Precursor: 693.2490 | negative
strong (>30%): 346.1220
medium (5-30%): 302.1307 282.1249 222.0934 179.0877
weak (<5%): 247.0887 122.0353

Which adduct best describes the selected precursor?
[2M-H]-
Chemical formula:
C17H18FN3O4
SMILES:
O=C(O)Cn1ccc(NC(=O)C2(c3cccc(F)c3)CCOCC2)n1
MS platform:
Bruker timsTOF Pro 2
Collision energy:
stepped 20/40/60 eV
CCS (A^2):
253.2
